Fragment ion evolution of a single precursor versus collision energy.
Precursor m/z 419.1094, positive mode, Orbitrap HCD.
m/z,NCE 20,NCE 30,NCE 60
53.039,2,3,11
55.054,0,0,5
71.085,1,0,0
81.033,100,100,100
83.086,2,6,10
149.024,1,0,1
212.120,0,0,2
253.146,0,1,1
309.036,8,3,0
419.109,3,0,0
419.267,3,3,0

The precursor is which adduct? [M+H]+
Main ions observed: 83.086 C6H11+, 81.033 C5H5O+, 53.039 C4H5+
Neutral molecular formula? C20H22N2O4S2
Resolved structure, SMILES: CS(=O)(=O)c1ccc2nc(N(Cc3ccco3)C(=O)C3CCCCC3)sc2c1
